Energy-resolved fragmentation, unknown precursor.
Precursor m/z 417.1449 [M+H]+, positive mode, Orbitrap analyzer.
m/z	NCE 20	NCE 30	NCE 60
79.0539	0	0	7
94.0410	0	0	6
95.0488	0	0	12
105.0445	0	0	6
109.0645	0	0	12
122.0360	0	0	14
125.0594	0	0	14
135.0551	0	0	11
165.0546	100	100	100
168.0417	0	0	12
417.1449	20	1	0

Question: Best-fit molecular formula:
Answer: C24H20N2O5
Question: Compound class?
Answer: Organic oxygen compounds / Organooxygen compounds
Question: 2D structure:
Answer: COc1ccc(OC)c(C(=O)c2oc3cc(NC(=O)c4ccccn4)ccc3c2C)c1
